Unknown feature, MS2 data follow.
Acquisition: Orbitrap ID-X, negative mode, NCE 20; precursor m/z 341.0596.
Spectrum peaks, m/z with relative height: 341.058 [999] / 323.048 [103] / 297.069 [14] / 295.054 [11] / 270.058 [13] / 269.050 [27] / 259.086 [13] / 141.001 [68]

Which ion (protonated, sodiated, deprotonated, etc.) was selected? [M-H]-
Candidate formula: C17H14N2O4S
What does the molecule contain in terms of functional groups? amide, aniline nitrogen, sulfonamide, benzene ring, alkyne
Name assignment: oxamflatin
Please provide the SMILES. O=C(C=CC#Cc1cccc(NS(=O)(=O)c2ccccc2)c1)NO
